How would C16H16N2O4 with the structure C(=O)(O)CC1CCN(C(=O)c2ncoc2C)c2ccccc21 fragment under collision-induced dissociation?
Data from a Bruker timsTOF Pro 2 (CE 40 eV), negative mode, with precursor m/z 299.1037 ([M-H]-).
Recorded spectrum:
strong (>30%): 82.0301 [C4H4NO-] 142.0657 [C10H8N-] 144.0817 [C10H10N-] 146.0970 [C10H12N-]
medium (5-30%): 124.0396 [C6H6NO2-] 128.0503 [C9H6N-] 173.0714 [C10H9N2O-] 190.0871 [C11H12NO2-]
CCS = 170.4
